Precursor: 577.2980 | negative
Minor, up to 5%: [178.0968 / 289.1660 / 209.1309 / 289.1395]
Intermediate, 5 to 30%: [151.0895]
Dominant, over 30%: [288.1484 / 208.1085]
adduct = [2M-H]-
formula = C14H19N5O2
precursor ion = C28H37N10O4-
smiles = O1CCCC(C(=O)N(C)Cc2cc[nH]n2)C1c1cn[nH]c1
instrument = Bruker timsTOF Pro 2
collision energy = 20/40/60 eV combined
